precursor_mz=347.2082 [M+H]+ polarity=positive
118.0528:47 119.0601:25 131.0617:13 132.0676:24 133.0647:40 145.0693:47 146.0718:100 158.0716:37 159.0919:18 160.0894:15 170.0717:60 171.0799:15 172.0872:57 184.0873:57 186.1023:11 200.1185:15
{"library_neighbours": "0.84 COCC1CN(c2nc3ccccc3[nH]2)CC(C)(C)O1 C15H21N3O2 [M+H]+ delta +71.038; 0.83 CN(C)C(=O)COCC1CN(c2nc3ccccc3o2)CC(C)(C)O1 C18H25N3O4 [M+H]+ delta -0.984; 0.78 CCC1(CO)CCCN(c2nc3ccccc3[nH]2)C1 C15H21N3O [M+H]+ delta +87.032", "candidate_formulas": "C18H26N4O3 (+1.3 ppm), C14H30F3N2O2P (+3.5 ppm), C16H23FN8 (-5.9 ppm), C15H30N4O3S (-8.5 ppm); 28 CHNOPSFCl formulas within 10 ppm", "formula": "C18H26N4O3", "fragments": "184.0873 C11H10N3+, 172.0872 C10H10N3+, 170.0717 C10H8N3+, 146.0718 C8H8N3+, 118.0528 C7H6N2+", "smiles": "CN(C)C(=O)COCC1CN(c2nc3ccccc3[nH]2)CC(C)(C)O1", "instrument": "Bruker timsTOF Pro 2", "collision_energy": "60 eV", "ccs": "181.6"}
